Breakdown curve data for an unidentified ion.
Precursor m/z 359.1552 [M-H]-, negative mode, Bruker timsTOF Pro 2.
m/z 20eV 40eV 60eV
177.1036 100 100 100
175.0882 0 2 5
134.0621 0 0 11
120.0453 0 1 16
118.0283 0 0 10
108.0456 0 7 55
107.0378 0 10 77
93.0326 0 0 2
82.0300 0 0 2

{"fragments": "177.1036 C10H13N2O-, 134.0621 C8H8NO-, 120.0453 C7H6NO-, 108.0456 C6H6NO-", "formula": "C18H24N4O2S", "smiles": "N1(c2ccccc2O)CCN(C(=O)NCCc2ncc(CC)s2)CC1", "name": "N-[2-(5-ethyl-1,3-thiazol-2-yl)ethyl]-4-(2-hydroxyphenyl)piperazine-1-carboxamide"}
